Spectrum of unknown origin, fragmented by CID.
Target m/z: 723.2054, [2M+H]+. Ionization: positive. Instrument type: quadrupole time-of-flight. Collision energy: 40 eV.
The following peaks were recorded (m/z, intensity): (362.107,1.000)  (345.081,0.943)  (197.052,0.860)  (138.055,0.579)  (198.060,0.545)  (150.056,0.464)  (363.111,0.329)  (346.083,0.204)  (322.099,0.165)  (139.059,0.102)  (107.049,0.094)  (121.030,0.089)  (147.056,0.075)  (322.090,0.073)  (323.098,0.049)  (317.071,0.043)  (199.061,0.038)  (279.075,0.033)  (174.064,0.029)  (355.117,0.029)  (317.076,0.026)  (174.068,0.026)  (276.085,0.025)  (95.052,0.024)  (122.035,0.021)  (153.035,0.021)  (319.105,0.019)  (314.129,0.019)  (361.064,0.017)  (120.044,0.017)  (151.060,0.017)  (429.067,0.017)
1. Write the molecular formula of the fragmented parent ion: C32H27F4N10O6+
2. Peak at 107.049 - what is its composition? C7H7O+
3. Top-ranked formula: C16H13F2N5O3
4. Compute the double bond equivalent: 12
5. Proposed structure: NC(=O)c1ccc(OCc2nnnn2-c2ccc(OC(F)F)cc2)cc1
